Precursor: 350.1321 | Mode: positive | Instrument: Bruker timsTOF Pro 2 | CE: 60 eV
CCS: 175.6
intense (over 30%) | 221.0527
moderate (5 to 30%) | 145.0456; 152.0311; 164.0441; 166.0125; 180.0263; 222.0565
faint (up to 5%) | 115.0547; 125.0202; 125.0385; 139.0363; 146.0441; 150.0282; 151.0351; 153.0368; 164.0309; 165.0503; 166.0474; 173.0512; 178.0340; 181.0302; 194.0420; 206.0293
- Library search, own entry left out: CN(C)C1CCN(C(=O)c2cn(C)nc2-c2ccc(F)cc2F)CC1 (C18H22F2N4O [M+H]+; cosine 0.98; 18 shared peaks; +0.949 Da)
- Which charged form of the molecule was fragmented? [M+H]+
- Identify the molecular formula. C17H17F2N3O3
- Give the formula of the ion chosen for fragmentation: C17H18F2N3O3+
- Known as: 1-[3-(2,4-difluorophenyl)-1-methyl-1H-pyrazole-4-carbonyl]piperidine-3-carboxylic acid
- Resolved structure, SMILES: Cn1cc(C(=O)N2CCCC(C(=O)O)C2)c(-c2ccc(F)cc2F)n1
